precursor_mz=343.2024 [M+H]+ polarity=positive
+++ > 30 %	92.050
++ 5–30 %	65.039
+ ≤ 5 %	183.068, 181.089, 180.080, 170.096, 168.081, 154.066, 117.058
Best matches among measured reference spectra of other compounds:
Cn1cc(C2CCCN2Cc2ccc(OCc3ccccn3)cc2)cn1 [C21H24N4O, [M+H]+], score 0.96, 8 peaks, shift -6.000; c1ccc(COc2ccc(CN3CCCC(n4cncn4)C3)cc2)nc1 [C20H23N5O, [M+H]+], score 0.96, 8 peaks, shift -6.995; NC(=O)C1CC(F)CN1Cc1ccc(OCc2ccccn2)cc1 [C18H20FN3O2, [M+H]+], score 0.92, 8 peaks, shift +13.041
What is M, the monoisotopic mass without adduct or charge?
342.1943
Anyone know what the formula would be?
C20H26N2O3
What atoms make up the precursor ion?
C20H27N2O3+
Functional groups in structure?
methoxy, tertiary amine, benzene ring, pyridine, pyrrolidine
Structure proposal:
c1(COc2ccc(CN3CC(OC)CC3COC)cc2)ccccn1
Instrument:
Bruker timsTOF Pro 2
Energy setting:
60 eV
Collision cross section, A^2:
187.4
